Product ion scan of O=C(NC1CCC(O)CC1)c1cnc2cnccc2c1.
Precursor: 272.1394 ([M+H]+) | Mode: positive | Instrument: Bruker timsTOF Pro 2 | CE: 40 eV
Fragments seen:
129.046 67
130.053 49
131.061 179
146.072 21
147.056 21
159.056 117
174.067 999
272.140 123
Ion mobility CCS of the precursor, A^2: 175.2
